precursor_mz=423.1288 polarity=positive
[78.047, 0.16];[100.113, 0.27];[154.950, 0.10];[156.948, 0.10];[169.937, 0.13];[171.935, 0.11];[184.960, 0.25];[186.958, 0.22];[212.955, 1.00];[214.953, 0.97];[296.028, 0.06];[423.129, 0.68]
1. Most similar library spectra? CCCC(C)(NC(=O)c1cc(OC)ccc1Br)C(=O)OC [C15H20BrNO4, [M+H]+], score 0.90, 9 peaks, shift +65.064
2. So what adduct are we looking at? [M+H]+
3. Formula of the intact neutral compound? C20H27BrN2O3
4. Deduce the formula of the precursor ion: C20H28BrN2O3+
5. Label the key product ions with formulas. 212.955 C8H6BrO2+, 184.960 C7H6BrO+, 100.113 C6H14N+
6. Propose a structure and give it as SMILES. COc1ccc(Br)c(C(=O)N2CCC(C(=O)N3CCCCCC3)CC2)c1
7. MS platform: Bruker timsTOF Pro 2
8. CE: 20/40/60 eV combined
9. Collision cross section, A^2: 192.5
